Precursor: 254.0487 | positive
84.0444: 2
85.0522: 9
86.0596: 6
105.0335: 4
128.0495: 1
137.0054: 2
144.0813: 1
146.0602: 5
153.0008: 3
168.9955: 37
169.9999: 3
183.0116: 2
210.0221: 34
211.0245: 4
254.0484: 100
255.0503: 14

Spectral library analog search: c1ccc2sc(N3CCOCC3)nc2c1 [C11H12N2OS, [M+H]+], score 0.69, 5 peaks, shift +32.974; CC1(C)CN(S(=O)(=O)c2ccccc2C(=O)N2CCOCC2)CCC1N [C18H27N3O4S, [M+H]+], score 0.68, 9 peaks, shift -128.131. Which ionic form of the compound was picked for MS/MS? [M+H-H2O]+. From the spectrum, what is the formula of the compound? C11H13NO5S. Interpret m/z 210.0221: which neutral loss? C2H4O. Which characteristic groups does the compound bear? carboxylic acid; sulfonamide; benzene ring; morpholine. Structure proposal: O=C(O)c1ccccc1S(=O)(=O)N1CCOCC1. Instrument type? Bruker timsTOF Pro 2. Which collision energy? 20 eV. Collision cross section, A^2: 143.9.
